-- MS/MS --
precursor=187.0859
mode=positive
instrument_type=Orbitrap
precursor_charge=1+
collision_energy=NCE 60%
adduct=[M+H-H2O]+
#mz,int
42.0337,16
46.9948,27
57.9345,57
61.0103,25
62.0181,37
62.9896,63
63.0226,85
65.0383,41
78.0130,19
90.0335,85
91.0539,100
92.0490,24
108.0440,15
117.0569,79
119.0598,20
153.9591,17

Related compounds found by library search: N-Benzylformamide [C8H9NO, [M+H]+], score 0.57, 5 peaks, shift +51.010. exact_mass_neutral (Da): 204.0899. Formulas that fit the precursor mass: C6H13ClN6 (+0.8 ppm), C6H12F4N2O (+3.0 ppm), C11H12N2O2 (-3.4 ppm). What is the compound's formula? C11H12N2O2. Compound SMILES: CC1=NN(c2ccc(C(=O)O)cc2)CC1.
